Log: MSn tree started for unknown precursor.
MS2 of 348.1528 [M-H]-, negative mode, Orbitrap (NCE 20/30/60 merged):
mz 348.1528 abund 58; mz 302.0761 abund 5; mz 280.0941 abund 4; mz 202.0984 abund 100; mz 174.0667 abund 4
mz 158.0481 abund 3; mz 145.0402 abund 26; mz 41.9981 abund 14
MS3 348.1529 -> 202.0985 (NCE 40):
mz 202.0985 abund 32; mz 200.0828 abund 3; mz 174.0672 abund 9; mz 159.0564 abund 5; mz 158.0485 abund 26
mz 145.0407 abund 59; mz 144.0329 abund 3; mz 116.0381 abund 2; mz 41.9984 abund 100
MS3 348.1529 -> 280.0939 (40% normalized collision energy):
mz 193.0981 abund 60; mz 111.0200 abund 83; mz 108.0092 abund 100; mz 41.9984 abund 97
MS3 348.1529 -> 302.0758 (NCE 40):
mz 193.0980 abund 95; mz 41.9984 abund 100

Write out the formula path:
C18H20F2N3O2- -(C7H8F2O)-> C11H12N3O-
1. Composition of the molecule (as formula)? C18H21F2N3O2
2. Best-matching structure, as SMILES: CCN(Cc1nc2ccccc2c(=O)[nH]1)C(=O)C1CCC(F)(F)CC1
